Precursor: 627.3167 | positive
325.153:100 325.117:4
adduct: [2M+Na]+
formula: C17H22N2O3
instrument: Bruker timsTOF Pro 2
collision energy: 20 eV
ccs: 244.7
